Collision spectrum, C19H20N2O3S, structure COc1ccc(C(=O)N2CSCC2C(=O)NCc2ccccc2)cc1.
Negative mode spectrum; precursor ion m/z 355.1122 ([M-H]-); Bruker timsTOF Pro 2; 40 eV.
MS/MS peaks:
Mass = 92.027 104.050 106.041 146.025 149.043 151.996 160.040 161.048 167.016 176.071 176.077 192.048 194.027 225.079 240.103 240.110
Intensity = 52 99 94 31 640 59 158 97 204 219 36 999 110 74 537 69
Ion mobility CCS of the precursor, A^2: 186.4
